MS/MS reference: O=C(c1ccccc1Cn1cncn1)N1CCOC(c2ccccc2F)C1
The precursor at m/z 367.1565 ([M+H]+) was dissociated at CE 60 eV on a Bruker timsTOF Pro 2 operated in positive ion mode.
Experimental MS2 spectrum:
strong (>30%): 91.0546 [C7H7+] 159.0555 132.0447 [C8H6NO+] 104.0500 [C7H6N+] 119.0495 [C8H7O+]
medium (5-30%): 77.0390 [C6H5+] 186.0661 [C10H8N3O+] 116.0500 [C8H6N+]
Collision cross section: 186.1
